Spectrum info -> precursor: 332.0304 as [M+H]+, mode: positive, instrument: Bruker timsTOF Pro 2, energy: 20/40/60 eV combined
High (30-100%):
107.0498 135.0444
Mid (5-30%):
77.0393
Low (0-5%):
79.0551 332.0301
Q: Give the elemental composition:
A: C14H9ClF3NO3
Q: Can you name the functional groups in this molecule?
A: carboxylic acid, benzene ring, pyridine, trifluoromethyl, aryl chloride
Q: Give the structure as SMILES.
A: O=C(O)c1ccc(Cn2cc(C(F)(F)F)cc(Cl)c2=O)cc1
